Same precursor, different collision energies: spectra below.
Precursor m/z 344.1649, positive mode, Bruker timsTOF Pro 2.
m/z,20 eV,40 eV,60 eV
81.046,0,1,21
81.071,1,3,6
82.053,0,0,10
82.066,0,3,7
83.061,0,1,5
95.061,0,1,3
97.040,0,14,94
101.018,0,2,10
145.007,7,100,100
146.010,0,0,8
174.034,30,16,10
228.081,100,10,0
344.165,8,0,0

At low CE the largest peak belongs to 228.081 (C9H14N3O2S+); by high CE, 145.007 (C4H5N2O2S+) is largest.
1. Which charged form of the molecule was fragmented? [M+H]+
2. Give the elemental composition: C15H25N3O4S
3. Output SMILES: Cn1nccc1S(=O)(=O)N1CCC(OCC2CCCCO2)CC1
